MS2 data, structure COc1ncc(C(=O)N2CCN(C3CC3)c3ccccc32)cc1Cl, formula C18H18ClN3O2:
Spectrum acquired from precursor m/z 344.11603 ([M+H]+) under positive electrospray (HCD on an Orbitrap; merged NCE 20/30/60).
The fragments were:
72.98358 11
114.01011 10
128.97340 4
142.00508 9
170.00009 100
173.10708 11
174.11492 8
344.11571 9
